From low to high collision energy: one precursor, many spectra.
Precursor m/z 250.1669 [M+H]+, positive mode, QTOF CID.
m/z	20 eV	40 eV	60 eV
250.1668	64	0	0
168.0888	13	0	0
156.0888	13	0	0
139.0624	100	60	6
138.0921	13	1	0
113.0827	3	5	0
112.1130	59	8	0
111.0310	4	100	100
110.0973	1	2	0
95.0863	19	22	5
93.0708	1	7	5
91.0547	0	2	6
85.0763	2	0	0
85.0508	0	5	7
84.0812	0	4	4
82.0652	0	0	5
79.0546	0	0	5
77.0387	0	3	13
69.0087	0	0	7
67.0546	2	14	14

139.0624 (C5H7N4O+) rules the low-energy spectrum, and 111.0310 (C3H3N4O+) rules the high-energy one.
- What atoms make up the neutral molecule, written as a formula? C12H19N5O
- Resolved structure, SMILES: C1N(C(=O)Nc2cn(CC)nn2)CCCC12CC2
- Which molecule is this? N-(1-ethyl-1H-1,2,3-triazol-4-yl)-5-azaspiro[2.5]octane-5-carboxamide
